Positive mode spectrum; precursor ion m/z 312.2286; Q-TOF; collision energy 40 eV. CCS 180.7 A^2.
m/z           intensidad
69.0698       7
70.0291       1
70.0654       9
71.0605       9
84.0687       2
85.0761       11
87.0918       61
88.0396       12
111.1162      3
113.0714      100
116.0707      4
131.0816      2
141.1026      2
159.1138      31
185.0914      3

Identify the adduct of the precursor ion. [M+H]+
Identify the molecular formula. C16H29N3O3
Assigned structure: CCOC(=O)N1CCN(C(=O)NC2CCC(C)CC2C)CC1
